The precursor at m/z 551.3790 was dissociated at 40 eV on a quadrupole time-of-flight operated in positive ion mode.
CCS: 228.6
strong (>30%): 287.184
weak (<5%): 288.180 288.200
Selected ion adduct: [2M+Na]+
Which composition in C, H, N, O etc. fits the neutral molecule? C14H24N4O
